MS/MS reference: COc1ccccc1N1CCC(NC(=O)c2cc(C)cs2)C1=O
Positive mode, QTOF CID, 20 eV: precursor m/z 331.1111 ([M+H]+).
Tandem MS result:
125.006: 100 (C6H5OS+)
136.076: 7 (C8H10NO+)
162.092: 11 (C10H12NO+)
190.087: 79 (C11H12NO2+)
233.092: 3 (C12H13N2O3+)
285.106: 10 (C16H17N2OS+)
313.101: 48 (C17H17N2O2S+)
331.111: 69 (C17H19N2O3S+)
Ion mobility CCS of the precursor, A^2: 179.7
